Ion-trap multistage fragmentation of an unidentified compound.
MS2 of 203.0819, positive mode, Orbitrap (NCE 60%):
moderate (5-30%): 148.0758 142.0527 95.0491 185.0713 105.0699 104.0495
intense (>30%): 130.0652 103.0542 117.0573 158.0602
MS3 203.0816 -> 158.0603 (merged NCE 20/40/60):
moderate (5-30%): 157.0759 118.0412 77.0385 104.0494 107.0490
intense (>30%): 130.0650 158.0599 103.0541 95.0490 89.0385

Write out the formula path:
C11H11N2O2+ -(CH3NO)-> C10H8NO+
State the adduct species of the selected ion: [M+H]+. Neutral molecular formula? C11H10N2O2. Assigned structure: Cc1ccc(-n2ccnc2)c(C(=O)O)c1.
